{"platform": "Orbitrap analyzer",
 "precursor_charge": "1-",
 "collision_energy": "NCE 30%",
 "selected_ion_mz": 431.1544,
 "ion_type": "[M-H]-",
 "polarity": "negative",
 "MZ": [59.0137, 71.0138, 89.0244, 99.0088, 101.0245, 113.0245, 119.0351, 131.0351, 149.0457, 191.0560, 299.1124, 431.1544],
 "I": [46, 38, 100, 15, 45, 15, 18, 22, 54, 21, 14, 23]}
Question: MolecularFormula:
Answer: C19H28O11
Question: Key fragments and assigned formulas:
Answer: 191.0560 C7H11O6-, 149.0457 C5H9O5-, 131.0351 C5H7O4-, 119.0351 C4H7O4-, 101.0245 C4H5O3-, 89.0244 C3H5O3-, 71.0138 C3H3O2-, 59.0137 C2H3O2-
Question: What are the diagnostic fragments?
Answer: 113.0245 = hexuronic-acid or hexose ring fragment, 59.0137 = acetate or sugar cross-ring ion
Question: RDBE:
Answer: 6
Question: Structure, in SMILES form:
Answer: OCC1(O)COC(OCC2OC(OCCc3ccc(O)cc3)C(O)C(O)C2O)C1O
Question: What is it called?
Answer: Osmanthuside H
